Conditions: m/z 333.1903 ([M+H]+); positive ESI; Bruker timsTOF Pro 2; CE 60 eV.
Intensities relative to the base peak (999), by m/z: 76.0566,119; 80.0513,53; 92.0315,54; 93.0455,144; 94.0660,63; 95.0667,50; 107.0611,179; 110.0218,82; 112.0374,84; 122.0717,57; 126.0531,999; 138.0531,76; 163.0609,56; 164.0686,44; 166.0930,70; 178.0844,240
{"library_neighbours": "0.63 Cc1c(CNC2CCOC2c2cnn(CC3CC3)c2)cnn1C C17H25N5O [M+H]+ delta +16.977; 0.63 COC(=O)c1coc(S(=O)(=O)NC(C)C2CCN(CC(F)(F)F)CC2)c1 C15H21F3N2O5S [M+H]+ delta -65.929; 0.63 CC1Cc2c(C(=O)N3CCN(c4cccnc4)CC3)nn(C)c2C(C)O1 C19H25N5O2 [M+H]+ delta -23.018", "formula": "C15H23F3N4O", "groups": "methoxy; tertiary amine; piperidine; pyrimidine; trifluoromethyl", "smiles": "C1CC(CNc2cc(C)nc(COC)n2)CN(CC(F)(F)F)C1"}
